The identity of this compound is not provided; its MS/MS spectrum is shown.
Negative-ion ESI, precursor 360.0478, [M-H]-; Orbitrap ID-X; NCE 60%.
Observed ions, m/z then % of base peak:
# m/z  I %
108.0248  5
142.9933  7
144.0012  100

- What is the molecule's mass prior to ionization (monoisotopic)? 361.0551
- Precursor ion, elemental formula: C15H16ClFNO4S-
- Based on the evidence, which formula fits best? C15H17ClFNO4S
- In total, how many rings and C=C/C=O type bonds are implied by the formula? 7
- To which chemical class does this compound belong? Benzenoids > Benzene and substituted derivatives > Sulfanilides
- Present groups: ester, aniline nitrogen, sulfonamide, benzene ring, aryl fluoride, aryl chloride
- Structure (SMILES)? O=S(=O)(Nc1ccc(F)cc1Cl)C1CCCC=C1C(=O)OCC
